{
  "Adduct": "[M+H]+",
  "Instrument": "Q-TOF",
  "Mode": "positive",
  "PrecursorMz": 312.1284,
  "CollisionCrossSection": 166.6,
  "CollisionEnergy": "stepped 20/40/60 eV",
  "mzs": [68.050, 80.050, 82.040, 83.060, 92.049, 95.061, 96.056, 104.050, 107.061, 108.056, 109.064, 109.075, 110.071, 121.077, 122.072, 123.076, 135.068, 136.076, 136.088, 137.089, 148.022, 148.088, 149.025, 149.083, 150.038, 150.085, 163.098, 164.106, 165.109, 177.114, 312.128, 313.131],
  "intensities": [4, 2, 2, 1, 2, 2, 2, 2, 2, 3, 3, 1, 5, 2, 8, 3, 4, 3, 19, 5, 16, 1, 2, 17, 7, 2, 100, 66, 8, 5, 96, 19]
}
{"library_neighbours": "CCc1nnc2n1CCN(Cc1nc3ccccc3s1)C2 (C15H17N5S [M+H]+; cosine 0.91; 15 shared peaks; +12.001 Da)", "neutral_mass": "311.1205", "formula": "C16H17N5S", "smiles": "c1ccc2sc(CN3CCn4c(nnc4C4CC4)C3)nc2c1"}
